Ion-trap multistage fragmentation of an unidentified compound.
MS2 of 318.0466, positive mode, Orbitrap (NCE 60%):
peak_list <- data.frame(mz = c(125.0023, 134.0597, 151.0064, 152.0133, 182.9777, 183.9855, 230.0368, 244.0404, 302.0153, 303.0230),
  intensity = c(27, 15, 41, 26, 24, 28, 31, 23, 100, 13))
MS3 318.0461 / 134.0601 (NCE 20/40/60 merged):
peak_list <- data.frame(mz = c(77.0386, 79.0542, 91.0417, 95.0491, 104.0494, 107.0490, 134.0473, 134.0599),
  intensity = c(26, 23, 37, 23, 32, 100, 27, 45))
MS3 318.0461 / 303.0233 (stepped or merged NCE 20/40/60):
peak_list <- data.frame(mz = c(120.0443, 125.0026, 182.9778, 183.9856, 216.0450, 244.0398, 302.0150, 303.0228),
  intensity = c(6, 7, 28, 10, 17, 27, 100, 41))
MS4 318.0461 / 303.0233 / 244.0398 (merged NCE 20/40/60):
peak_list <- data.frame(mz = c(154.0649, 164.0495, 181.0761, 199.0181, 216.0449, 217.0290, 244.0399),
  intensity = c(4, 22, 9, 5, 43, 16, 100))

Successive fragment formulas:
C15H13ClN3OS+, minus CH3 gives C14H10ClN3OS+, minus CHNS gives C13H9ClN2O+
- Note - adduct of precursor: [M+H]+
- What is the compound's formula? C15H12ClN3OS
- Proposed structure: COc1ccccc1-c1n[nH]c(=S)n1-c1ccc(Cl)cc1
